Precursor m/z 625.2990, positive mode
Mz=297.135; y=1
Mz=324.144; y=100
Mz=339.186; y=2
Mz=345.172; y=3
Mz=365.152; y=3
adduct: [2M+Na]+
formula: C15H19N5O2
fragments: 324.144 C15H19N5NaO2+
instrument: Bruker timsTOF Pro 2
collision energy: 20 eV
ccs: 248.9
